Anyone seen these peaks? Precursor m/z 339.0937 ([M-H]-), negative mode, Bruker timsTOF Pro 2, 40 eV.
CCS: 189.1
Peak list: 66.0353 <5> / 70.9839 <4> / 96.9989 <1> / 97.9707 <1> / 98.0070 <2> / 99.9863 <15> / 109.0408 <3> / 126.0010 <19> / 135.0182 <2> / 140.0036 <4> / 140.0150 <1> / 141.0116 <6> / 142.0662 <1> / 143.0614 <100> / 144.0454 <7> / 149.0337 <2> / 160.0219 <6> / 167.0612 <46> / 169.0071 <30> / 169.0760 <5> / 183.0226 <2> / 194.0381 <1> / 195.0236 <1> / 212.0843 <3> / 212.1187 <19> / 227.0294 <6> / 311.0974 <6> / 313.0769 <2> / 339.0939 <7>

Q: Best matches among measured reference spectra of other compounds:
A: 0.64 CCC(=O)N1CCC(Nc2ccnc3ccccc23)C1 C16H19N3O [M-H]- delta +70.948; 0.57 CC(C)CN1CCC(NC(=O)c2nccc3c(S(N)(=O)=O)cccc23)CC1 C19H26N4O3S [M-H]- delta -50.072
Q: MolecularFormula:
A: C17H16N4O2S
Q: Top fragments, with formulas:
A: 169.0071 C6H5N2O2S-; 167.0612 C11H7N2-; 143.0614 C9H7N2-
Q: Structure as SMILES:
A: O=C(c1csc(=O)[nH]1)N1CCN(c2ccc3ccccc3n2)CC1
Q: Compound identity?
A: 4-[4-(quinolin-2-yl)piperazine-1-carbonyl]-2,3-dihydro-1,3-thiazol-2-one
